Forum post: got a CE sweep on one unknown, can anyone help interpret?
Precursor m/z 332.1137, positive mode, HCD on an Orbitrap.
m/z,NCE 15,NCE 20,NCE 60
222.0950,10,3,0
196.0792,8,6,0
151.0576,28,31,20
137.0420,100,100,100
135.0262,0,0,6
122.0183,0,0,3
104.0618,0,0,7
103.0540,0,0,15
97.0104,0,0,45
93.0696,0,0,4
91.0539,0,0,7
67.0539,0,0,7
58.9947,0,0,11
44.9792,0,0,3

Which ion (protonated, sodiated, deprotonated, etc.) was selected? [M+H-H2O]+. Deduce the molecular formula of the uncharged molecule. C18H23NO2S2. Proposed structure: CC(O)c1ccc(CCNC(=O)C2(c3cccs3)CCCC2)s1.
